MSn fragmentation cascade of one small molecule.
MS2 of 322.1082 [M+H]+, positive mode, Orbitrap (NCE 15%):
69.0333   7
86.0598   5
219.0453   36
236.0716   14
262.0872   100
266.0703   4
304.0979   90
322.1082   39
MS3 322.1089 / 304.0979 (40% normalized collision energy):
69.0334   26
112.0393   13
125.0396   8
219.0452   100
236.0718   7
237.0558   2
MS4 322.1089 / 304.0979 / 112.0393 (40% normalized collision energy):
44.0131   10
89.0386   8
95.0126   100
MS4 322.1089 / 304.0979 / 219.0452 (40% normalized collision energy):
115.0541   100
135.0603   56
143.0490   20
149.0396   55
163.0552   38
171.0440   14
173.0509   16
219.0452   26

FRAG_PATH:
C16H17FNO5+, minus H2O gives C16H15FNO4+, minus C11H9FO2 gives C5H6NO2+
C16H17FNO5+, minus H2O gives C16H15FNO4+, minus C4H7NO gives C12H8FO3+
Q: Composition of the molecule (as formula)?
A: C16H16FNO5
Q: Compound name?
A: 3-({5-[(4-fluorophenoxy)methyl]furan-2-yl}formamido)butanoic acid
Q: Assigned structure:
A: c1cc(F)ccc1OCc1ccc(C(=O)NC(C)CC(=O)O)o1
